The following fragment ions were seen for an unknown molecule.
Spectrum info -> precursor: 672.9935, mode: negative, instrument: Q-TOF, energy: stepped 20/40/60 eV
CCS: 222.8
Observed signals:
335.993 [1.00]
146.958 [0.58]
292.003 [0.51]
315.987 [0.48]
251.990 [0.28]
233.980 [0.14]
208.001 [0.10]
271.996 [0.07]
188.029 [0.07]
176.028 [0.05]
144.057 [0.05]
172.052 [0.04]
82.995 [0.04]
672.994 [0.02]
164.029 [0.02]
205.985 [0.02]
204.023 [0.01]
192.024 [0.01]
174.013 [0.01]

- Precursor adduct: [2M-H]-
- Chemical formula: C10H9F2N3O4S2
- What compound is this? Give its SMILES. Cc1[nH]nc(C(F)F)c1NS(=O)(=O)c1csc(C(=O)O)c1
